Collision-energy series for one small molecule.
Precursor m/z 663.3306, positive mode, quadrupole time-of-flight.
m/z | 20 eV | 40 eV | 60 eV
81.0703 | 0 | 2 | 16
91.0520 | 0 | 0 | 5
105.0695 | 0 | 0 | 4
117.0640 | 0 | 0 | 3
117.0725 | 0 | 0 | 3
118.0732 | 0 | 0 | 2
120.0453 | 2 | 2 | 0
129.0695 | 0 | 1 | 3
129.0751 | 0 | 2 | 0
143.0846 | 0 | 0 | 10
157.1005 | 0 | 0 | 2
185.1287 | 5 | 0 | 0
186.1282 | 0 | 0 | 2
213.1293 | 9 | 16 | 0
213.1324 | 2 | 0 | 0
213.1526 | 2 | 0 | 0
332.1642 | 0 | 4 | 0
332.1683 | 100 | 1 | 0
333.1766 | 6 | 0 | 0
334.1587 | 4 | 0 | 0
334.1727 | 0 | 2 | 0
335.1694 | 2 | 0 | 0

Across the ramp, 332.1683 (C19H26NO2S+) is the base peak at the low end and 81.0703 (C6H9+) at the high end.
Question: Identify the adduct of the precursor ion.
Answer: [2M+H]+
Question: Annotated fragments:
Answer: 332.1683 C19H26NO2S+, 81.0703 C6H9+
Question: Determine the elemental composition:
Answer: C19H25NO2S
Question: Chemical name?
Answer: 4-{2-benzylbicyclo[2.2.1]heptane-2-carbonyl}-1lambda4-thiomorpholin-1-one
Question: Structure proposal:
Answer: O=C(N1CCS(=O)CC1)C1(Cc2ccccc2)CC2CCC1C2
